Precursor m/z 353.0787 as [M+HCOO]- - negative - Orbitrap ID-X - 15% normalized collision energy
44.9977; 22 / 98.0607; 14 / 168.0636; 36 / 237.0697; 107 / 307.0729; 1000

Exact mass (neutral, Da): 308.0806
Which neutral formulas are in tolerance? C12H15F3N2O2S (-0.4 ppm), C11H17ClF4O3 (+0.9 ppm), C9H16F4N2O3S (-4.2 ppm), C8H19Cl2FN4O3 (-4.3 ppm), C11H14F2N2O6 (-4.9 ppm); 28 CHNOPSFCl formulas within 5 ppm
MolecularFormula: C12H15F3N2O2S
Functional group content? alcohol; urea; piperidine; thiophene; trifluoromethyl
What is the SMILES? Cc1cscc1NC(=O)N1CCC(O)(C(F)(F)F)CC1
